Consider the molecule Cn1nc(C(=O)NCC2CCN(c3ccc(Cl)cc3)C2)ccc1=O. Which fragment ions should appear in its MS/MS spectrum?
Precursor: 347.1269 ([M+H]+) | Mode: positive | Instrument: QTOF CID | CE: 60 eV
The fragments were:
**tall (above 30% of base peak)** 95.0133; 109.0292; 109.0401; 111.0002; 137.0353; 138.0112; 140.0271; 158.0968
**medium (5-30%)** 105.0577; 130.0651; 192.0579
Collision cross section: 185.7
